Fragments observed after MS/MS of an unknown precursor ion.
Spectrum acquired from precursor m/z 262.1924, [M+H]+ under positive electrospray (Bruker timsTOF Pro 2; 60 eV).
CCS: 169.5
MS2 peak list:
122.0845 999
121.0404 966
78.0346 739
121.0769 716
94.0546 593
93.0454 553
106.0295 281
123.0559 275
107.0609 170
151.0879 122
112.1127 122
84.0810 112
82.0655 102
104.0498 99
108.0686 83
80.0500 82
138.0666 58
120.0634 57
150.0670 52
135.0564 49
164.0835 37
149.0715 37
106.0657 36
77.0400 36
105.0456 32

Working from [M+H]+: M = 262.1924 - 1.0073 = 261.1851 Da.
There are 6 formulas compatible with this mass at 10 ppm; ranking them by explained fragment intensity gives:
C15H23N3O +3.9 ppm, 90%
C8H20FN9 +9.8 ppm, 24%
C13H28NO2P -2.5 ppm, 17%
Assigning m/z 121.0404 as C6H5N2O+ works for C15H23N3O; the same peak has no subformula in C8H20FN9.
With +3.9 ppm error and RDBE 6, C15H23N3O fits the fragments better than the alternatives.
Which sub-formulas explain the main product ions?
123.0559 C6H7N2O+, loss of C9H17N
122.0845 C7H10N2+, loss of C8H14NO
121.0769 C7H9N2+, loss of C8H15NO
121.0404 C6H5N2O+, loss of C9H19N
107.0609 C6H7N2+, loss of C9H17NO
106.0295 C6H4NO+, loss of C9H20N2
94.0546 C5H6N2+, loss of C10H18NO
93.0454 C5H5N2+, loss of C10H19NO
78.0346 C5H4N+, loss of C10H20N2O
Identified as c1(NCC)ccc(C(=O)N2CCCCC2CC)cn1 (molecular formula C15H23N3O).
